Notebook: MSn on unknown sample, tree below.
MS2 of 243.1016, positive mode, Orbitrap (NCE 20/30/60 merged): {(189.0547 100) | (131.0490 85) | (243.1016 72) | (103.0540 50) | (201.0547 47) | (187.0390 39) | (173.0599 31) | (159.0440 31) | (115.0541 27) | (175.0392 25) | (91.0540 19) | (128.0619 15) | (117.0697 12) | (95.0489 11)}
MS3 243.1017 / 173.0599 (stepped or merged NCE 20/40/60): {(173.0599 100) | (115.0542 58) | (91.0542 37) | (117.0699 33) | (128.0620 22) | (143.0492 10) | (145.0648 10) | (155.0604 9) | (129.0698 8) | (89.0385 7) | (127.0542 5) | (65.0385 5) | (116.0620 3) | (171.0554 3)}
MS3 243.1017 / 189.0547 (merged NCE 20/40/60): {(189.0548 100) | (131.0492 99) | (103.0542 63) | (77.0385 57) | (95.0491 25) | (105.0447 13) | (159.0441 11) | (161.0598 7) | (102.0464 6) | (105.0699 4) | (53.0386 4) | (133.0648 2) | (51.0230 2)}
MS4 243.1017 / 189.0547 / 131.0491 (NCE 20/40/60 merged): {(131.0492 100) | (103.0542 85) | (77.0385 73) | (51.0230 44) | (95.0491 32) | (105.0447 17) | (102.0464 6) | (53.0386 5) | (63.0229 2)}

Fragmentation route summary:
C15H15O3+, minus C4H6O gives C11H9O2+
C15H15O3+, minus C4H6 gives C11H9O3+, minus C2H2O2 gives C9H7O+
Question: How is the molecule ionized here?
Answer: [M+H-H2O]+
Question: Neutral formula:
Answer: C15H16O4
Question: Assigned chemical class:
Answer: Phenylpropanoids and polyketides / Coumarins and derivatives
Question: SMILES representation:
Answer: O(C)c1ccc2ccc(=O)oc2c1CC(O)C(=C)C
Question: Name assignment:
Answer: Auraptenol
Question: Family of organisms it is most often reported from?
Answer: Rutaceae
